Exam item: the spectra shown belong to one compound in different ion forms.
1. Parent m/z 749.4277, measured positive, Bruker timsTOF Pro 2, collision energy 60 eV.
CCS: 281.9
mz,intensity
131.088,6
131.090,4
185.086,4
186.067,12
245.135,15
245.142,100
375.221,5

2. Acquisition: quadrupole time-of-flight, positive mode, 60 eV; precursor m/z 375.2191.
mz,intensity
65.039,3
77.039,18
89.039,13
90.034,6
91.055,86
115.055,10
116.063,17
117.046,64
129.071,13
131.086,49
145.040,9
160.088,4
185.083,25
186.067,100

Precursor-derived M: 374.2102 from 749.4277 as [2M+H]+, 374.2118 from 375.2191 as [M+H]+.
Q: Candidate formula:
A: C23H26N4O
Q: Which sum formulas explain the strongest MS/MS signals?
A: from the [M+H]+ precursor, 186.067 C10H8N3O+, 185.083 C10H9N4+, 131.086 C10H11+, 91.055 C7H7+, 77.039 C6H5+
Q: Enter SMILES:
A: n1c(C(=O)N(CCC)C2CCc3ccccc3C2)nn(-c2ccccc2)c1C
